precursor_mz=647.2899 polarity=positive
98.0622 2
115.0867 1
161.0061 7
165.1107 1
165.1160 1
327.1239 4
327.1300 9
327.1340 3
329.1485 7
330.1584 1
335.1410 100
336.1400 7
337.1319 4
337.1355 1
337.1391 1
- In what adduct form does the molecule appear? [2M+Na]+
- Neutral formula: C15H24N2O3S
- Functional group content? alcohol; urea; morpholine; thiophene
- What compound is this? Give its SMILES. CC(C)CC(NC(=O)N1CCOC(CO)C1)c1cccs1
- Instrument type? Bruker timsTOF Pro 2
- Energy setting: 40 eV
- Collision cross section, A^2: 251.8
